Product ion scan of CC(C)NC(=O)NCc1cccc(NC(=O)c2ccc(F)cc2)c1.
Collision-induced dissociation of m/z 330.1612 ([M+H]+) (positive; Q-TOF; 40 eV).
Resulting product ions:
M/Z,Relative intensity,assignment
123.0244,23,C7H4FO+
132.0448,100,C8H6NO+
165.0706,2,
210.0714,7,C14H9FN+
227.0744,7,C14H10FNO+
228.0822,27,C14H11FNO+
CCS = 179.3
